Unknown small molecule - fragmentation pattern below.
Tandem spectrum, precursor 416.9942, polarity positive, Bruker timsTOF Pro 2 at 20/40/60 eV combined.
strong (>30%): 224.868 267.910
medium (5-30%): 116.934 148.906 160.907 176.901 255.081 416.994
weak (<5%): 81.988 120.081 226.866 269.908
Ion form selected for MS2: [M+H]+. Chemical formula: C15H17BrN2O3S2. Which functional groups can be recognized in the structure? amide; sulfonamide; benzene ring; thiophene; aryl bromide. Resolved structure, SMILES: CCc1ccccc1NC(=O)CN(C)S(=O)(=O)c1ccc(Br)s1.
